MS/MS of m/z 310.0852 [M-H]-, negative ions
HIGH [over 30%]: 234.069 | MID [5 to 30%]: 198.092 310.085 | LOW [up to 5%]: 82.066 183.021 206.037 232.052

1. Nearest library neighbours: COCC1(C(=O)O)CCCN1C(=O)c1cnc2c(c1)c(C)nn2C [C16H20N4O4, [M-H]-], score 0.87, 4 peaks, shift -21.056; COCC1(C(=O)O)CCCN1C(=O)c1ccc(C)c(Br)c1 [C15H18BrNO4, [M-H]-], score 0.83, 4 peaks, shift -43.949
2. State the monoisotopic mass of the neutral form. 311.0924
3. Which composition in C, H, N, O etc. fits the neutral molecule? C15H18ClNO4
4. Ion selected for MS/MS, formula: C15H17ClNO4-
5. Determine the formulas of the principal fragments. 234.069 C13H13ClNO-, 232.052 C13H11ClNO-, 198.092 C13H12NO-
6. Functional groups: carboxylic acid, amide, methoxy, benzene ring, pyrrolidine, aryl chloride
7. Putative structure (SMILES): COCC1(C(=O)O)CCCN1C(=O)c1ccc(C)c(Cl)c1
8. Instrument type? Bruker timsTOF Pro 2
9. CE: 20 eV
10. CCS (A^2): 170.5
